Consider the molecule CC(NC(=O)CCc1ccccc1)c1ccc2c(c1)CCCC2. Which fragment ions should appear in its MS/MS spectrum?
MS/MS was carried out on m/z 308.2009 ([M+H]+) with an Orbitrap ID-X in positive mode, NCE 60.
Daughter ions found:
91.054 11
105.070 24
117.070 89
130.078 4
131.085 37
159.117 100
